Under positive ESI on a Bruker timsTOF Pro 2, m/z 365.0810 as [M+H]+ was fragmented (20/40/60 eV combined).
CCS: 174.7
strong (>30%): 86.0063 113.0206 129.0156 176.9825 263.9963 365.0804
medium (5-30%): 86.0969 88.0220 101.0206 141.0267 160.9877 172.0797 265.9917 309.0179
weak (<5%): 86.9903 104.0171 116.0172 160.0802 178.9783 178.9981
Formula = C14H18F2N2O3S2
Precursor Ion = C14H19F2N2O3S2+
Fragments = 263.9963 C9H8F2NO2S2+; 88.0220 C3H6NS+; 86.0063 C3H4NS+
Smiles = CCC(C)NC(=O)C1CSCN1S(=O)(=O)c1ccc(F)cc1F
